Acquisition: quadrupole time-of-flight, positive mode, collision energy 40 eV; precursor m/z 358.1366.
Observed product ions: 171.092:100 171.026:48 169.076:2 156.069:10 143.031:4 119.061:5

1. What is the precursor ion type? [M+H]+
2. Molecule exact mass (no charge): 357.1289
3. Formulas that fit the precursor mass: C20H21FNO2P (-0.2 ppm), C19H17F2N3O2 (+1.2 ppm), C12H24ClN3O7 (-2.7 ppm), C14H17F6N3O (+4.9 ppm), C10H23N5O7S (-7.0 ppm); 76 CHNOPSFCl formulas within 10 ppm
4. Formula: C19H17F2N3O2
5. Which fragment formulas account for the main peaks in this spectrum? 171.092 C11H11N2+, 171.026 C8H5F2O2+, 156.069 C10H8N2+
6. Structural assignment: O=C(c1cccc(OC(F)F)c1)N1CCCC1c1nc2ccccc2[nH]1
